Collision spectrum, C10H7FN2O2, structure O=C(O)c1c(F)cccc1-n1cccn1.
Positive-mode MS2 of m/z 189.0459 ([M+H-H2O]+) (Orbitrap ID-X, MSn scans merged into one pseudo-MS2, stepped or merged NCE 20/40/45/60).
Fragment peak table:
189.0459;100 | 162.0348;4 | 148.0191;9 | 141.0445;5 | 134.0398;27 | 122.0159;5 | 114.0336;12 | 107.0289;25 |
100.0180;8 | 92.0253;6 | 75.0226;3 | 57.0134;9
